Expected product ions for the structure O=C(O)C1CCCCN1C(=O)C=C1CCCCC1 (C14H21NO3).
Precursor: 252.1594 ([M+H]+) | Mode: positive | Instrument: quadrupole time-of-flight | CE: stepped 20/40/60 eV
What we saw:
intense [>30%]: 123.082 [C8H11O+]
moderate [5-30%]: 95.087 [C7H11+], 130.087 [C6H12NO2+]
faint [<5%]: 79.055 [C6H7+], 81.034 [C5H5O+], 84.082 [C5H10N+]
CCS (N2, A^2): 158.8
